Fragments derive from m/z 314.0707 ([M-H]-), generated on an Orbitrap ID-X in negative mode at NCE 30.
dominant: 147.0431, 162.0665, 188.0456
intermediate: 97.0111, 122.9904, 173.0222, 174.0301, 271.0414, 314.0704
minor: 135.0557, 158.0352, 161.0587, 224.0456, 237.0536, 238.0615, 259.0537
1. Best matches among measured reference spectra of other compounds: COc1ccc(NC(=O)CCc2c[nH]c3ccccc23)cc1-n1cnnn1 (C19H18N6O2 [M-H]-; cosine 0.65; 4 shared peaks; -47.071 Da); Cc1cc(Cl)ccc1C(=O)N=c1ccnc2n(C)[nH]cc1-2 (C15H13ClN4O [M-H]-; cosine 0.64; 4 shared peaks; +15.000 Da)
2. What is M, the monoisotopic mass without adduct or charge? 315.0790
3. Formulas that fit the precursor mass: C9H14ClN9S (-0.5 ppm), C16H14ClN3O2 (+1.7 ppm), C15H14N3O3P (+2.2 ppm), C14H13N5O2S (-3.2 ppm), C8H18ClN5O4S (+3.7 ppm); 26 CHNOPSFCl formulas within 5 ppm
4. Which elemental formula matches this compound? C14H13N5O2S
5. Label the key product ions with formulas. 158.0352 C8H4N3O-; 122.9904 C6H3OS-; 97.0111 C5H5S-
6. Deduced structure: COc1cc(NC(=O)Cc2cccs2)cc(-n2cnnn2)c1
7. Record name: N-[3-methoxy-5-(1H-tetraazol-1-yl)phenyl]-2-(2-thienyl)acetamide
